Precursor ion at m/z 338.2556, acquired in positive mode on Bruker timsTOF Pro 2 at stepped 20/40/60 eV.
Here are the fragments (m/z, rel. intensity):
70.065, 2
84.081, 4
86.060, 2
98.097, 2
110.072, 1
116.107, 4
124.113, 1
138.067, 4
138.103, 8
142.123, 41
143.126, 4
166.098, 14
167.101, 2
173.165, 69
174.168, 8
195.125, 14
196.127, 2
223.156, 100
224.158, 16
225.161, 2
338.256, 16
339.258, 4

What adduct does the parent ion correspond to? [M+H]+
What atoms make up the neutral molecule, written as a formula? C17H31N5O2
For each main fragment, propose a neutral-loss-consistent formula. 223.156 C11H19N4O+, 195.125 C9H15N4O+, 173.165 C9H21N2O+, 166.098 C8H12N3O+, 142.123 C8H16NO+, 138.103 C7H12N3+, 138.067 C6H8N3O+, 84.081 C5H10N+
From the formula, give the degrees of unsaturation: 5
What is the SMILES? CCn1nc(C)c(NC(=O)N(C)CCN2CC(C)OC(C)C2)c1C
